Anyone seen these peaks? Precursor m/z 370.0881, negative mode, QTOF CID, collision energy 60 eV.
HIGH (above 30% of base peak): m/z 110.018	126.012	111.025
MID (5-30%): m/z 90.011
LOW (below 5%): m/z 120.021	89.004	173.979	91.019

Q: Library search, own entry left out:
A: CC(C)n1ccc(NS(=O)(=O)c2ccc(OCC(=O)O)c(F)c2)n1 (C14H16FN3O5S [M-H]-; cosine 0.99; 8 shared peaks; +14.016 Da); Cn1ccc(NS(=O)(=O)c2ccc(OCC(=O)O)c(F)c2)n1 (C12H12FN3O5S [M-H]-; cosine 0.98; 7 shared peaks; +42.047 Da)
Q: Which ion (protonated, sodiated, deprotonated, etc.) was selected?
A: [M-H]-
Q: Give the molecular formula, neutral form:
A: C15H18FN3O5S
Q: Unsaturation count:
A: 8
Q: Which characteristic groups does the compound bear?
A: carboxylic acid, sulfonamide, benzene ring, pyrazole, aryl fluoride
Q: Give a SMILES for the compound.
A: Cc1cc(NS(=O)(=O)c2ccc(OCC(=O)O)c(F)c2)nn1C(C)C
